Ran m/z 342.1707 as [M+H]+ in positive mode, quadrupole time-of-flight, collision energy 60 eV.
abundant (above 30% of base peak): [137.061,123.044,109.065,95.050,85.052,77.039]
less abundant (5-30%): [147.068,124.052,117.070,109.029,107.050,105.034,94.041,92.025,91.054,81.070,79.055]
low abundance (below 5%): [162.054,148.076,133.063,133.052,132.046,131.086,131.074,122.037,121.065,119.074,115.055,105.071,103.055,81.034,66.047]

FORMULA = C20H23NO4
SMILES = COc1ccc(OCC(=O)NCCOc2ccc3c(c2)CCC3)cc1
NAME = N-[2-(2,3-dihydro-1H-inden-5-yloxy)ethyl]-2-(4-methoxyphenoxy)acetamide
